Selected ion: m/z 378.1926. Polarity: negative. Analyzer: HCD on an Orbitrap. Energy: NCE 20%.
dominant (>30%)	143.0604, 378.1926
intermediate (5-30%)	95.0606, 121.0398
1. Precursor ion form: [M-H]-
2. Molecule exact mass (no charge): 379.2008
3. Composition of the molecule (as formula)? C21H25N5O2
4. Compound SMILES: Cc1cc(CC(=O)NC2CC(Cn3ccnc3-c3ccccc3)CC2O)n[nH]1
